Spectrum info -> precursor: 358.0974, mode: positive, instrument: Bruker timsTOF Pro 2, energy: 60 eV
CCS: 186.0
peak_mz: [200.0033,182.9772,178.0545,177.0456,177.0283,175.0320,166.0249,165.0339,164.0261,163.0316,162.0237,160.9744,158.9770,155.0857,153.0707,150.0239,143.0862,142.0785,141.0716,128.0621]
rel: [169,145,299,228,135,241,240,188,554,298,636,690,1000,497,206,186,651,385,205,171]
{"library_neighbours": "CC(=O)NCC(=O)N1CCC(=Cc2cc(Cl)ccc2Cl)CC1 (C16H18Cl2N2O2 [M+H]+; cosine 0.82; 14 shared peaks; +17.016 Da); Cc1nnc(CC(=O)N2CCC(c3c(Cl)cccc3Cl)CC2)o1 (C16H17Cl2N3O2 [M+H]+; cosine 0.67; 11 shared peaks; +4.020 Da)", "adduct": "[M+H]+", "candidate_formulas": "C17H21Cl2NO3 (+0.8 ppm), C18H16ClF4N (-1.7 ppm), C12H21Cl2F4NO2 (+4.4 ppm), C15H17ClF5NO (-4.9 ppm), C9H15F3N7O3P (-7.0 ppm); 101 CHNOPSFCl formulas within 10 ppm", "formula": "C17H21Cl2NO3", "groups": "amide, alcohol, benzene ring, aryl chloride", "smiles": "C1CC(=Cc2cc(Cl)ccc2Cl)CCN1C(=O)C(C)(CO)CO"}
